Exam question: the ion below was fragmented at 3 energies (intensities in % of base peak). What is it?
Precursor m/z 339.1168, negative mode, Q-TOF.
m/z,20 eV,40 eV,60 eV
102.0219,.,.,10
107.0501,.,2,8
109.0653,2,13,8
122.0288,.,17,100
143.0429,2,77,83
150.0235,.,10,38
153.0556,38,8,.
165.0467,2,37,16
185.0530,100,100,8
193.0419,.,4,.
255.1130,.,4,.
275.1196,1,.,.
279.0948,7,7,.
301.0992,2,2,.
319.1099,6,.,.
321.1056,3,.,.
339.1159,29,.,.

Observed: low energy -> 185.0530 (C8H7F2N2O-) base peak; high energy -> 122.0288 (C6H3FN2-) base peak.
{"adduct": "[M-H]-", "fragments": "185.0530 C8H7F2N2O-; 165.0467 C8H6FN2O-; 153.0556 C8H9O3-; 150.0235 C7H3FN2O-; 143.0429 C6H5F2N2-; 122.0288 C6H3FN2-; 109.0653 C7H9O-", "formula": "C16H18F2N2O4", "name": "1-{[(5-acetamido-2,4-difluorophenyl)carbamoyl]methyl}cyclopentane-1-carboxylic acid", "smiles": "CC(=O)Nc1cc(NC(=O)CC2(C(=O)O)CCCC2)c(F)cc1F"}
